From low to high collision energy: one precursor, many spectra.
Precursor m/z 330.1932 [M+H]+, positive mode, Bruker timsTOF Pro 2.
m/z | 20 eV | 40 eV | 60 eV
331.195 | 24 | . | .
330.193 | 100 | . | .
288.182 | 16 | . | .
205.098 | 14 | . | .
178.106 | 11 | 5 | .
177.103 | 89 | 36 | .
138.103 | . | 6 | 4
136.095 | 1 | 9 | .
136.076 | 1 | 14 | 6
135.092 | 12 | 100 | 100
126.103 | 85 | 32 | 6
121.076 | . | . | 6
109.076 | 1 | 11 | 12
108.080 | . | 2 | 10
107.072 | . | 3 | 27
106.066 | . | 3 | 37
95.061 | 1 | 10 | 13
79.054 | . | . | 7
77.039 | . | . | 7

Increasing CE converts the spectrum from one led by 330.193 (C17H24N5O2+) to one led by 135.092 (C8H11N2+).
Q: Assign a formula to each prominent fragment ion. 288.182 C15H22N5O+, 205.098 C11H13N2O2+, 177.103 C10H13N2O+, 136.076 C8H10NO+, 135.092 C8H11N2+, 126.103 C6H12N3+, 109.076 C6H9N2+, 107.072 C7H9N+. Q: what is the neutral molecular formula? C17H23N5O2. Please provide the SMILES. CC(=O)Nc1ccc(C)c(NCC(=O)Nc2c(C)nn(C)c2C)c1.
